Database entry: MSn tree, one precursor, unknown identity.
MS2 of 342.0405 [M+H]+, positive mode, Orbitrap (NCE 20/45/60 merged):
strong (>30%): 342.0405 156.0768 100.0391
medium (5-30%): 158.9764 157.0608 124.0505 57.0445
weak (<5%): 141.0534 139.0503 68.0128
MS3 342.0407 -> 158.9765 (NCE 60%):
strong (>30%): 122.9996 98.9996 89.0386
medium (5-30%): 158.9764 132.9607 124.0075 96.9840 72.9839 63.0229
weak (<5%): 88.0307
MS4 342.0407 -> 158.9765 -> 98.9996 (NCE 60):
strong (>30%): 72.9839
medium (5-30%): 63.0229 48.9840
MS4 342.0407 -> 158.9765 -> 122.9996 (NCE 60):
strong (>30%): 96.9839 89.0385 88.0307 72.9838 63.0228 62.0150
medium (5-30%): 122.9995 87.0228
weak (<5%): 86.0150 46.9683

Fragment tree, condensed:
C14H14Cl2N3O3+ -(C7H9N3O3)-> C7H5Cl2+ -(C2HCl)-> C5H4Cl+
C14H14Cl2N3O3+ -(C7H9N3O3)-> C7H5Cl2+ -(ClH)-> C7H4Cl+
1. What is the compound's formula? C14H13Cl2N3O3
2. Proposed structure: O=C(Cc1c(Cl)cccc1Cl)Nc1nc(OC)cc(OC)n1
